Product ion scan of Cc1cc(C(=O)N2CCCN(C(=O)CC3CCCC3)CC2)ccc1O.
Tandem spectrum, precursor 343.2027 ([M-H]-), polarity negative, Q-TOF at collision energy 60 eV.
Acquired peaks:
106.0432 = 100 C7H6O-
233.1307 = 16 C13H17N2O2-
126.0930 = 15 C7H12NO-
134.0366 = 11 C8H6O2-
231.1126 = 9
135.0447 = 8 C8H7O2-
176.0730 = 5 C10H10NO2-
162.0550 = 4 C9H8NO2-
105.0351 = 3 C7H5O-
70.0666 = 3 C4H8N-
152.1087 = 3 C9H14NO-
146.0629 = 3 C9H8NO-
Ion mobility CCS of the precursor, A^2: 192.8
